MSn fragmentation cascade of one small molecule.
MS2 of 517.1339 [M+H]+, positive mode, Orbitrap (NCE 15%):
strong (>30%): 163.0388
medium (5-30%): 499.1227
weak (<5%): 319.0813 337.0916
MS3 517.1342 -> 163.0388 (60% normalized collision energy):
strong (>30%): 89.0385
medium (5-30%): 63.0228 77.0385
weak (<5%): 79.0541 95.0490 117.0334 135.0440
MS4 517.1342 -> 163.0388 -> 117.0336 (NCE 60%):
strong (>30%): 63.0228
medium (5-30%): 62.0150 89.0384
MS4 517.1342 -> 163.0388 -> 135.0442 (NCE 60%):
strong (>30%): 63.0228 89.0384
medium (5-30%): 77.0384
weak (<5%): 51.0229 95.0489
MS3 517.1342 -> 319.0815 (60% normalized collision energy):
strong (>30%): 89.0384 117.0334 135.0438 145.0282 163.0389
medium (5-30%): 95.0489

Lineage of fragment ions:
C25H25O12+ -(C16H18O9)-> C9H7O3+ -(CH2O2)-> C8H5O+
C25H25O12+ -(C16H18O9)-> C9H7O3+ -(CO)-> C8H7O2+
C25H25O12+ -(C9H10O5)-> C16H15O7+
{"formula": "C25H24O12", "smiles": "O=C(C=Cc1ccc(O)c(O)c1)OC1C(O)CC(OC(=O)C=Cc2ccc(O)c(O)c2)(C(=O)O)CC1O", "name": "1,4-Dicaffeoylquinic acid", "reported_from": "Echinacea angustifolia, Echinacea purpurea, Echinacea pallida, Cynara cardunculus and others"}
